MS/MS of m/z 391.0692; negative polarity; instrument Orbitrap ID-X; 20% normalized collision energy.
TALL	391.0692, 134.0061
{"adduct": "[M-H]-", "formula": "C20H16N4OS2", "smiles": "c1ccc2sc(C(=O)Nc3c4c(nn3-c3ccccc3C)CSC4)nc2c1", "name": "N-[2-(2-methylphenyl)-2H,4H,6H-thieno[3,4-c]pyrazol-3-yl]-1,3-benzothiazole-2-carboxamide"}
